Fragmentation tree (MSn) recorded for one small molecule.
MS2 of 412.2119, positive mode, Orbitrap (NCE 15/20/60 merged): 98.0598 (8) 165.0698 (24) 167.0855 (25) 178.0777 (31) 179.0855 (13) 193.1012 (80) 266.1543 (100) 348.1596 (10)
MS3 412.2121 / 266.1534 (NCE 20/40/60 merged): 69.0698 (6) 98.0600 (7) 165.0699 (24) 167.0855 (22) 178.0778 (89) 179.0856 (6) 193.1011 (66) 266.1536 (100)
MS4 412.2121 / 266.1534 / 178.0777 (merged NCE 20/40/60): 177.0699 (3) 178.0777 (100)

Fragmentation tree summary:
C24H30NO5+, minus C6H10O4 gives C18H20NO+, minus C4H10NO gives C14H10+
{"adduct": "[M+H]+", "formula": "C24H29NO5", "class": "Biphenyls and derivatives", "smiles": "CCOC(=O)C(C)CC(Cc1ccc(-c2ccccc2)cc1)NC(=O)CCC(=O)O", "name": "Sacubitril"}
